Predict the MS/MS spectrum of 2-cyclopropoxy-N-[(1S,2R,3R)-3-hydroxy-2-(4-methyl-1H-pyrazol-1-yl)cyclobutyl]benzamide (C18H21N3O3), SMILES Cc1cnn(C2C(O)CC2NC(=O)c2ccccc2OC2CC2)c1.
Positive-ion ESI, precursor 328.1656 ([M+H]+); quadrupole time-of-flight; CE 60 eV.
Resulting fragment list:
MINOR, 0-5%: [65.0391 [C5H5+],83.0606 [C4H7N2+],89.0387 [C7H5+],107.0494 [C7H7O+],131.0500 [C9H7O+]]
MODERATE, 5-30%: [79.0546 [C6H7+],117.0704 [C9H9+],121.0290 [C7H5O2+],128.0625,131.0862,133.0654 [C9H9O+],143.0492 [C10H7O+]]
MAJOR, 30-100%: [77.0389 [C6H5+],91.0545 [C7H7+],103.0545 [C8H7+],105.0340 [C7H5O+],105.0703 [C8H9+],115.0547 [C9H7+],133.0291 [C8H5O2+]]
Collision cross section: 177.2
